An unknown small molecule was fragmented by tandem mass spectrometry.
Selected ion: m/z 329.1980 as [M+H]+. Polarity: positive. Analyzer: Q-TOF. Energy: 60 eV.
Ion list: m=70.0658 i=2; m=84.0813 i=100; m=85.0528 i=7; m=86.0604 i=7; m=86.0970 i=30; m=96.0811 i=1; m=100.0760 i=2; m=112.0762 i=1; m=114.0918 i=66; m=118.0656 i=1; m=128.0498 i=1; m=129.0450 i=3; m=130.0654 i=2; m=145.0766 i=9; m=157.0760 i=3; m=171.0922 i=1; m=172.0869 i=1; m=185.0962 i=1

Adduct [M+H]+ -> M = 329.1980 - 1.0073 = 328.1907 Da
Taking C18H24N4O2 from the 30 candidates at 10 ppm (+2.4 ppm error, RDBE 9).
Reading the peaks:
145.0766 C9H9N2+, loss of C9H16N2O2
129.0450 C8H5N2+, loss of C10H20N2O2
114.0918 C6H12NO+, loss of C12H13N3O
86.0970 C5H12N+, loss of C13H13N3O2
86.0604 C4H8NO+, loss of C14H17N3O
84.0813 C5H10N+, loss of C13H15N3O2
Assign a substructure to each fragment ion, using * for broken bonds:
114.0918 *C1CN(CC)CCO1
86.0970 *CCN(C*)CC
84.0813 *CCN(C*)CC
We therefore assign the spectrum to c1(N2CCN(C(=O)C3CN(CC)CCO3)CC2)ccccc1C#N, a compound of formula C18H24N4O2.
